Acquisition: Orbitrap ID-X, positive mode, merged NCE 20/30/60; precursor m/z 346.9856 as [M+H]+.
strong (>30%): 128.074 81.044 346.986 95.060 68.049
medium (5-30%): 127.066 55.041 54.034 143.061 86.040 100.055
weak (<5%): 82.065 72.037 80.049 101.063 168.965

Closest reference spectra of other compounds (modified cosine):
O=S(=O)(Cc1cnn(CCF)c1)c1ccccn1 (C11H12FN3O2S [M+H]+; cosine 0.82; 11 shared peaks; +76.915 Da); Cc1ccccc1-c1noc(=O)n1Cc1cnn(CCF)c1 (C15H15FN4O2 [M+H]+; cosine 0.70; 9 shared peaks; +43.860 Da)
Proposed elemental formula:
C12H12BrFN2O2S
Calculated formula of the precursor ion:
C12H13BrFN2O2S+
What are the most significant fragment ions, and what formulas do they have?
128.074 C6H9FN2+; 127.066 C6H8FN2+; 95.060 C5H7N2+; 81.044 C4H5N2+
Identify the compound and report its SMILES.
O=S(=O)(Cc1cnn(CCF)c1)c1ccccc1Br
